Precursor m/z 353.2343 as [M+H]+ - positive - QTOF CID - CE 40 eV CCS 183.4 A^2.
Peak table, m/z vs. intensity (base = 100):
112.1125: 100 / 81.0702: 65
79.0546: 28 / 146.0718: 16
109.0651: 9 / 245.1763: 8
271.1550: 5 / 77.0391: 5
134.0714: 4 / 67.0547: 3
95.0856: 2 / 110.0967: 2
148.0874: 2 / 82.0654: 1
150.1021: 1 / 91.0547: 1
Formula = C21H28N4O
Smiles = CN(CCC1CCN(C(=O)C2CC2C2CC2)CC1)c1ccc(C#N)nc1
